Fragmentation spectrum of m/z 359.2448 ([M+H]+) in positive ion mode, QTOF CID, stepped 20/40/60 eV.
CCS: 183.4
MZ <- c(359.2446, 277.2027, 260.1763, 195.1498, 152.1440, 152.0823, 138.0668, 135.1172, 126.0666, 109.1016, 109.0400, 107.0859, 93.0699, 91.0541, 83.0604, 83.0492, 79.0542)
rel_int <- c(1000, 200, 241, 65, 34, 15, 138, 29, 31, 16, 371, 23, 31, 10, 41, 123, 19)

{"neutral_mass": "358.2369", "precursor_ion": "C20H31N4O2+", "formula": "C20H30N4O2", "rdbe": "8", "smiles": "CC1CC1C(=O)NCC1CCCC12CCN(C(=O)c1nccn1C)CC2", "name": "2-methyl-N-{[8-(1-methyl-1H-imidazole-2-carbonyl)-8-azaspiro[4.5]decan-1-yl]methyl}cyclopropane-1-carboxamide"}
